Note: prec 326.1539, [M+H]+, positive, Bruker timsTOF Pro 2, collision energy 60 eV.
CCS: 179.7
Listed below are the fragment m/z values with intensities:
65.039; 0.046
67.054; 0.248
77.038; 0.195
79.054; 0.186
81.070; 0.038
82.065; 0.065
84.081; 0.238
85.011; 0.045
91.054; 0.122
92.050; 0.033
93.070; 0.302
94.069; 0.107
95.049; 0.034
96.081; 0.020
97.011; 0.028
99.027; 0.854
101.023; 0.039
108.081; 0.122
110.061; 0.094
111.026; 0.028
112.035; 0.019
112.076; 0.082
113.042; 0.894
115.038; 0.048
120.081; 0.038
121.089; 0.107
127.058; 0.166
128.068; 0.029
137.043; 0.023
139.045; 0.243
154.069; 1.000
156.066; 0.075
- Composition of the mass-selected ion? C15H24N3O3S+
- Best-fit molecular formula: C15H23N3O3S
- Predicted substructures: carboxylic acid; urea; piperidine; thiazole
- Suggested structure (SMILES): CC(C)(C)c1csc(CNC(=O)N2CCC(C(=O)O)CC2)n1
